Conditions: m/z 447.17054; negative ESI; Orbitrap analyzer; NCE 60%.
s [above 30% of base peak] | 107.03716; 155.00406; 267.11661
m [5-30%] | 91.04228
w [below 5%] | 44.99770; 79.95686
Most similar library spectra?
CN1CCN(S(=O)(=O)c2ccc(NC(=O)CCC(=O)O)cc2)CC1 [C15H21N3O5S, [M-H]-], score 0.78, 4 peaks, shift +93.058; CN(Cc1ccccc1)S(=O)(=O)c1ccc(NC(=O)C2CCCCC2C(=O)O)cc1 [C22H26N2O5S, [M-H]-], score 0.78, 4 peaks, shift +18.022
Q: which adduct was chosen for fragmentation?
[M+HCOO]-
Theoretical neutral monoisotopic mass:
402.1726
Molecular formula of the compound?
C20H26N4O3S
Proposed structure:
C(NC(=O)Nc1ccc(S(=O)(=O)N2CC(C)CC(C)C2)cc1)c1cccnc1
